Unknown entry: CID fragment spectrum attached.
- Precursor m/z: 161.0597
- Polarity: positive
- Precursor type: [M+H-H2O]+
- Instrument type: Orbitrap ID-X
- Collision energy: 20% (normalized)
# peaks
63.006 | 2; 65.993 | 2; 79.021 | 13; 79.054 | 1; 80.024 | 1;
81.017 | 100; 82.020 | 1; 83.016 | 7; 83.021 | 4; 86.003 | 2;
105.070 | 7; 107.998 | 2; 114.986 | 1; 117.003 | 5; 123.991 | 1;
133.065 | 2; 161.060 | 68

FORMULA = C10H10O3
SMILES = Cc1cc2c(c(C(=O)O)c1)OCC2
